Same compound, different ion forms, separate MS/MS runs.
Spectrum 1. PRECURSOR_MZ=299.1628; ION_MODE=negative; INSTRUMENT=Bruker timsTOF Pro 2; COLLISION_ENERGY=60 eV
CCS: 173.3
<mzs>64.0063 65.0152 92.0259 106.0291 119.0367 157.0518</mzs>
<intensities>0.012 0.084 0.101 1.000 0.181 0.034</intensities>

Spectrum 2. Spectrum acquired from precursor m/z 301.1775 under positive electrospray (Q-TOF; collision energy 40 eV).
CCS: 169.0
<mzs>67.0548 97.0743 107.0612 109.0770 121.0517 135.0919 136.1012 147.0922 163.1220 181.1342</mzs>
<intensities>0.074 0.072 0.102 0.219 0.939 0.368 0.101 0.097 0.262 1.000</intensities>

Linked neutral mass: 300.1701 from 299.1628 as [M-H]-, 300.1702 from 301.1775 as [M+H]+
1. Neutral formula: C15H20N6O
2. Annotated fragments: from the [M+H]+ precursor, 181.1342 C10H17N2O+, 135.0919 C8H11N2+, 121.0517 C5H5N4+, 109.0770 C6H9N2+, 107.0612 C6H7N2+
3. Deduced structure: CCn1cc(C2OCCCC2CNc2[nH]ncc2C#N)cn1
